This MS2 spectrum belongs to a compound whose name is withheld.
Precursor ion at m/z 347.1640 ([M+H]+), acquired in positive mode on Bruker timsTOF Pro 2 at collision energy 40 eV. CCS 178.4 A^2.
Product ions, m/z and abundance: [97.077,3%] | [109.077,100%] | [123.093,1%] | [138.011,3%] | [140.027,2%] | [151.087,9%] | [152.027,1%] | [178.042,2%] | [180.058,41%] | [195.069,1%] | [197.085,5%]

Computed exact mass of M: 346.1560
Which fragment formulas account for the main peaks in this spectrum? 197.085 C10H14ClN2+, 180.058 C10H11ClN+, 151.087 C8H11N2O+, 138.011 C7H5ClN+, 109.077 C6H9N2+
Ion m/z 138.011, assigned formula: C7H5ClN+
Molecular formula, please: C18H23ClN4O
Structure, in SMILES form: Cc1c(CCC(=O)NC2CCN(c3cccc(Cl)c3)C2)cnn1C
